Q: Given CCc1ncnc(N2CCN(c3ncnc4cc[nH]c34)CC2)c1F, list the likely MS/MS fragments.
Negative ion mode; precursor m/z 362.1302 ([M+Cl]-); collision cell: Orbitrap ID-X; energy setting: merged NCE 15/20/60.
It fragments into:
#	m/z	Relative intensity
1	326.153	1000
2	185.082	102
3	159.067	198
4	140.062	870
